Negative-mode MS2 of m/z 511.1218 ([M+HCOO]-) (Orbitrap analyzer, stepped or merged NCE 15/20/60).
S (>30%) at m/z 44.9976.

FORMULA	C21H26N2O6S2
RDBE	10
GROUPS	sulfonamide, benzene ring
SMILES	N(CC)(CC)S(=O)(=O)c1ccc2c(c1)c(=O)oc1cc(S(=O)(=O)N(CC)CC)ccc12
